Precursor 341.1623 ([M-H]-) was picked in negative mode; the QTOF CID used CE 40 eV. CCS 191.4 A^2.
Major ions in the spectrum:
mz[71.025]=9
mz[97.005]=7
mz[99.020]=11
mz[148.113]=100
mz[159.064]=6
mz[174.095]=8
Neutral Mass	342.1692
Fragments	148.113 C10H14N-; 99.020 C3H3N2O2-; 97.005 C3HN2O2-; 71.025 C2H3N2O-
Formula	C18H22N4O3
Smiles	Cc1cccc(C(C)C)c1NC(=O)C(=O)NCc1nc(C2CC2)no1
